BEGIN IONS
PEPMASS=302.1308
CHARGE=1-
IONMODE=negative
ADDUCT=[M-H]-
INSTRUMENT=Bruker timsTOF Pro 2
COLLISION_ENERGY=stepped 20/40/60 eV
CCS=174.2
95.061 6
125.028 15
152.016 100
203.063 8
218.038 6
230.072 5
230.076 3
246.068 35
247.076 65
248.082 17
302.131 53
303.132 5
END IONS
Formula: C16H18FN3O2
Precursor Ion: C16H17FN3O2-
Smiles: CCn1cc(C(=O)Nc2ccc(F)cc2OCC2CC2)cn1
